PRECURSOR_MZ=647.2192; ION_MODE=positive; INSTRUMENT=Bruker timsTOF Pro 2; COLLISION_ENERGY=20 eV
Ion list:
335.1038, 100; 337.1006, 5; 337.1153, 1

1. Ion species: [2M+Na]+
2. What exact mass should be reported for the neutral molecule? 312.1144
3. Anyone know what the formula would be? C14H20N2O4S
